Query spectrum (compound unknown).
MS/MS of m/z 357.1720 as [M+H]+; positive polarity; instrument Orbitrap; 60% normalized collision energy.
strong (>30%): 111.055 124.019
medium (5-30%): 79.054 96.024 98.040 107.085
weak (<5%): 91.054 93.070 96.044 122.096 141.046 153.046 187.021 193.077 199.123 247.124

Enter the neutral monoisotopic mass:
356.1649
Parent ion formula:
C19H22FN4O2+
Determine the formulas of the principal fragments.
124.019 C6H3FNO+; 111.055 C5H7N2O+; 96.024 C5H3FN+
Assignment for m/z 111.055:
C5H7N2O+
The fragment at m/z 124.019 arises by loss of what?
C13H19N3O
Which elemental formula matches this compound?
C19H21FN4O2
Degree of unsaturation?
11
Structural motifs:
amide, pyridine, pyrrolidine, pyrimidine, aryl fluoride
Compound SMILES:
Cc1cnc(OCC23CCCC2CN(C(=O)c2ccncc2F)C3)nc1
